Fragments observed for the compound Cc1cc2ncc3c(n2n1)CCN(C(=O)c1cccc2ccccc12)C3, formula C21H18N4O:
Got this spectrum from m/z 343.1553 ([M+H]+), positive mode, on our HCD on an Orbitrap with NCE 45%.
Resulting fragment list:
strong (>30%): 155.0488 [C11H7O+] 160.0867 [C9H10N3+]
medium (5-30%): 172.0867 [C10H10N3+] 190.0973
weak (<5%): 145.0644
